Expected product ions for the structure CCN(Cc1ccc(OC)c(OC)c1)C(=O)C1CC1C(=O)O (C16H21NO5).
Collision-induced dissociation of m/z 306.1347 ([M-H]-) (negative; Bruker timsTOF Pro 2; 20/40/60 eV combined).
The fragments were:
121.0297 13 C7H5O2-
163.0643 26 C9H9NO2-
178.0875 19 C10H12NO2-
203.0590 32 C11H9NO3-
218.0825 36 C12H12NO3-
247.1222 11 C14H17NO3-
291.1113 13 C15H17NO5-
306.1353 100 C16H20NO5-
